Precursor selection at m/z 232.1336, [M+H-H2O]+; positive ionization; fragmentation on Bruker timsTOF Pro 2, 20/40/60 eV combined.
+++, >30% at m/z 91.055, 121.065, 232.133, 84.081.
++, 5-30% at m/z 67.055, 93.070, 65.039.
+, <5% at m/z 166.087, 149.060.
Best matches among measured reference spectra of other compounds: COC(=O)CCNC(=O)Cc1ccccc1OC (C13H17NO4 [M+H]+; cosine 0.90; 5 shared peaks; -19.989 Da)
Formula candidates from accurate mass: C14H19NO3 (+1.6 ppm), C12H21F2NS (+2.5 ppm), C9H20ClN5O (+5.0 ppm), C8H20N5O2P (+5.7 ppm), C12H16FN5 (-8.4 ppm); 8 CHNOPSFCl formulas within 10 ppm
Which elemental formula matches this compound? C14H19NO3
Can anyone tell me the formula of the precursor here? C14H18NO2+
What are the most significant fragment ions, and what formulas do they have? 121.065 C8H9O+; 93.070 C7H9+; 91.055 C7H7+; 84.081 C5H10N+; 67.055 C5H7+
Hallmark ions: 91.055 = benzyl/tropylium
Report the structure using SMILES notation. COc1ccccc1CC(=O)NC1CCC(O)C1
